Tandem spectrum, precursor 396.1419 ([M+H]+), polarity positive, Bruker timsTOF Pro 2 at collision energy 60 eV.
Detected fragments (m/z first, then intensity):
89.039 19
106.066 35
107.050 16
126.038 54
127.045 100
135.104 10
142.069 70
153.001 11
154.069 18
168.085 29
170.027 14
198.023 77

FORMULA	C18H25N3O3S2
SMILES	Cc1ccc(S(N)(=O)=O)cc1C(=O)N(C)C(C)c1sc(C(C)C)nc1C
